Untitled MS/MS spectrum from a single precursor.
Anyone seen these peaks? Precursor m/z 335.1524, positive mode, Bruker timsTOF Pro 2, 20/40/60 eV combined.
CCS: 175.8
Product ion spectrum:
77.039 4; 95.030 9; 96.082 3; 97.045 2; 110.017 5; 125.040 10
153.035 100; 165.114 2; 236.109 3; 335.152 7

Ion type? [M+H]+
Annotated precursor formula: C16H20FN4O3+
Identify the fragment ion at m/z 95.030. C6H4F+
Assign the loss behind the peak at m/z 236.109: C3H5N3O
Formula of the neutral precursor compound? C16H19FN4O3
Rings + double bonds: 9
Best-matching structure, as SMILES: COc1ccc(C(=O)N2CCCC(O)(Cn3ccnn3)C2)cc1F
